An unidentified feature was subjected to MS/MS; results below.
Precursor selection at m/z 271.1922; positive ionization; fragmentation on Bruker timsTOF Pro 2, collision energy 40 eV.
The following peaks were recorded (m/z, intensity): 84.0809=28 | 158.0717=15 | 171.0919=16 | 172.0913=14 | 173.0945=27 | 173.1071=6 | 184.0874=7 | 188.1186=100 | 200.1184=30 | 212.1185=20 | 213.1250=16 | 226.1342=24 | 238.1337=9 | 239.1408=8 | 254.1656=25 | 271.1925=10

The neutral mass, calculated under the [M+H]+ assumption, is 271.1922 - 1.0073 = 270.1849 Da.
Filtering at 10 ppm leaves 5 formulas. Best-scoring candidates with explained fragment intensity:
C16H22N4 +1.8 ppm, 93%
C13H23FN4O -2.5 ppm, 22%
C15H27ClN2 -5.0 ppm, 28%
C15H26O4 +6.7 ppm, 0%
m/z 213.1250 unexplained by C15H27ClN2; explained by C16H22N4 as C13H15N3+.
In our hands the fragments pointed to C16H22N4: +1.8 ppm, RDBE 8.
The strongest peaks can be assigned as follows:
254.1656 C16H20N3+, loss of ammonia (H3N)
200.1184 C12H14N3+, loss of C4H9N
188.1186 C11H14N3+, loss of C5H9N
173.0945 C10H11N3+, loss of C6H12N
84.0809 C5H10N+, loss of C11H13N3; tetrahydropyridinium (piperidine type)
Putative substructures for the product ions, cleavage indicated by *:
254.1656 *C1CCCN(c2ncnc3ccc(C(C)C)cc23)C1
188.1186 *N(*)c1ncnc2ccc(C(C)C)cc12
These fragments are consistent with 1-[6-(propan-2-yl)quinazolin-4-yl]piperidin-3-amine, C16H22N4 (CC(C)c1ccc2ncnc(N3CCCC(N)C3)c2c1).
